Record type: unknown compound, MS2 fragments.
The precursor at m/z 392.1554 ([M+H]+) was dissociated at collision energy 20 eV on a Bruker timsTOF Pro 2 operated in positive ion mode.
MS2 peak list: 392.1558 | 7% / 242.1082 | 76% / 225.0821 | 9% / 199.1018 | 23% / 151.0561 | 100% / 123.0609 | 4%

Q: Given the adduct [M+H]+, what is the neutral mass? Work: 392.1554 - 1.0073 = 391.1481 Da.
Mass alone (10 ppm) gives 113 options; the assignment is C18H22FN5O2S, error +0.8 ppm, RDBE 10.
Subformula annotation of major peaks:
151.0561 C9H8FO+, loss of C9H15N5OS
123.0609 C8H8F+, loss of C10H15N5O2S
Putative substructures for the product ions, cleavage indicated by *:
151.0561 *C1CCOc2c(F)cccc21
Answer: C18H22FN5O2S, CCc1nsc(N2CCN(C(=O)NC3CCOc4c(F)cccc43)CC2)n1
Exact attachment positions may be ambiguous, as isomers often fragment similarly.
